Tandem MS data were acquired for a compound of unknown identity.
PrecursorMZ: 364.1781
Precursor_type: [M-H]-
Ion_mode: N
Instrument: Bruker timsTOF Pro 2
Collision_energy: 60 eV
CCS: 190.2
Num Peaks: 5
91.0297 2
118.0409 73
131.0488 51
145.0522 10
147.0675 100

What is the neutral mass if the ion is [M-H]-? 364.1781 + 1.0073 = 365.1854 Da.
Of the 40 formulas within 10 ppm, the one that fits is C20H23N5O2 (+0.6 ppm, RDBE 12).
Explaining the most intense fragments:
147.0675 C7H7N4-, loss of C13H15NO2
145.0522 C7H5N4-, loss of C13H17NO2
131.0488 C9H7O-, loss of C11H15N5O
118.0409 C6H4N3-, loss of C14H18N2O2
Identification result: 2-(4-hydroxypiperidin-1-yl)-N-({3H-imidazo[4,5-b]pyridin-2-yl}methyl)-2-phenylacetamide (C20H23N5O2) with SMILES O=C(NCc1nc2cccnc2[nH]1)C(c1ccccc1)N1CCC(O)CC1.
